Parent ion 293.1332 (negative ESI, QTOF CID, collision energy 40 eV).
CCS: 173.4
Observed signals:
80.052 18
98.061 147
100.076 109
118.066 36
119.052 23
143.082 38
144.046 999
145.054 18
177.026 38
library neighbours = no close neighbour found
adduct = [M-H]-
formula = C15H22N2O2S
fragments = 177.026 C9H7NOS-; 144.046 C9H6NO-; 143.082 C6H11N2O2-; 100.076 C5H10NO-; 98.061 C5H8NO-
rdbe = 6
smiles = CSCc1cccc(CNC(=O)N2CCCC2CO)c1
name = (2S)-2-(hydroxymethyl)-N-({3-[(methylsulfanyl)methyl]phenyl}methyl)pyrrolidine-1-carboxamide
